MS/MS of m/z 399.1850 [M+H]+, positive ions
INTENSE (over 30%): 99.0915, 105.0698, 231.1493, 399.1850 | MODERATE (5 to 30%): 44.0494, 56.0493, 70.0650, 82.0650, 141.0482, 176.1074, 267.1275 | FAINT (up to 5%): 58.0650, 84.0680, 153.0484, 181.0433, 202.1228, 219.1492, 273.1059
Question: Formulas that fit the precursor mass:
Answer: C21H32ClO3P (-0.1 ppm), C21H26N4O2S (+0.2 ppm), C11H24F2N10O2S (+1.2 ppm); 50 CHNOPSFCl formulas within 5 ppm
Question: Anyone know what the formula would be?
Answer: C21H26N4O2S
Question: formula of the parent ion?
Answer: C21H27N4O2S+
Question: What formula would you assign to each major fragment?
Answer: 267.1275 C12H19N4OS+; 231.1493 C14H19N2O+; 105.0698 C8H9+; 99.0915 C5H11N2+; 70.0650 C4H8N+
Question: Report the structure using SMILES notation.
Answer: Cc1ccc(CC(=O)N2CCN(CC(=O)Nc3nc4c(s3)CCC4)CC2)cc1
Question: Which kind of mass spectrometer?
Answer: Orbitrap ID-X
Question: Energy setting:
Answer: merged NCE 15/20/30/60
